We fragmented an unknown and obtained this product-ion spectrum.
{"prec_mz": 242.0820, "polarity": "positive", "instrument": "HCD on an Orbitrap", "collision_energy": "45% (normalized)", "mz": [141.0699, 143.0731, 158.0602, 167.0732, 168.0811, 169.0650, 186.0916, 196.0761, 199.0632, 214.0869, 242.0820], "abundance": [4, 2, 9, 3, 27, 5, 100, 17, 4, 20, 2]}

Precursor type [M+H]+; M(neutral) = 242.0820 - 1.0073 = 241.0747 Da.
8 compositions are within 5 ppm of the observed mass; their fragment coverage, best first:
C14H11NO3 +3.4 ppm, 100%
C6H13ClFN5O2 +2.3 ppm, 81%
C7H17ClN3O2P +0.1 ppm, 15%
C6H13ClFN5O2 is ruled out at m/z 168.0811, a fragment that C14H11NO3 explains as C12H10N+.
The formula C14H11NO3 best accounts for the observed fragments, at +3.4 ppm and RDBE 10.
What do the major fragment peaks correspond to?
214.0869 C13H12NO2+, loss of carbon monoxide (CO)
196.0761 C13H10NO+, loss of CH2O2
186.0916 C12H12NO+, loss of C2O2
168.0811 C12H10N+, loss of C2H2O3
158.0602 C10H8NO+, loss of C4H4O2
Annotation: CC1(C)C(=O)NC2=C1C(=O)C(=O)c1ccccc12, C14H11NO3
